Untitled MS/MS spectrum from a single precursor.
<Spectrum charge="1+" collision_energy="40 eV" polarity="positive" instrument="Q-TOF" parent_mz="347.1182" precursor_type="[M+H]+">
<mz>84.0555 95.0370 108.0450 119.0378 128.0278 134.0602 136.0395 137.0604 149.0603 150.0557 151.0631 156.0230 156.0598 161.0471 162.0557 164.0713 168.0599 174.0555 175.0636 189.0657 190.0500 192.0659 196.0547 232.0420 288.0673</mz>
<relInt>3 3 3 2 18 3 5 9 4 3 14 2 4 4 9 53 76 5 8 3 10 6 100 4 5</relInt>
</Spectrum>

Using [M+H]+, the arithmetic 347.1182 - 1.0073 gives 346.1109 Da for M.
90 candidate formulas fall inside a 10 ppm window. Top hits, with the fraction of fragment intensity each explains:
C13H19FN4O4S -0.5 ppm, 97%
C11H13F3N8O2 -1.3 ppm, 97%
C14H23N2O4PS -2.0 ppm, 97%
C12H17F2N6O2P -2.7 ppm, 97%
C16H18N4O3S +2.8 ppm, 100%
Chosen: C16H18N4O3S. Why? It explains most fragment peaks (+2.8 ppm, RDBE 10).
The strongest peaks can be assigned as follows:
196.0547 C8H10N3OS+, loss of C8H9NO2
192.0659 C10H10NO3+, loss of C6H9N3S
190.0500 C10H8NO3+, loss of C6H11N3S
168.0599 C7H10N3S+, loss of C9H9NO3
164.0713 C9H10NO2+, loss of C7H9N3OS
162.0557 C9H8NO2+, loss of C7H11N3OS
137.0604 C8H9O2+, loss of C8H10N4OS
136.0395 C7H6NO2+, loss of C9H13N3OS
128.0278 C4H6N3S+, loss of C12H13NO3
Annotated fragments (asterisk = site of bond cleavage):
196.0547 *C(=O)CSc1nnc(C)n1CC=C
192.0659 *CC(=O)Nc1ccc2c(c1)OCCO2
190.0500 *CC(=O)Nc1ccc2c(c1)OCCO2
168.0599 *CSc1nnc(C)n1CC=C
What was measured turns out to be C=CCn1c(C)nnc1SCC(=O)Nc1ccc2c(c1)OCCO2, i.e. C16H18N4O3S.
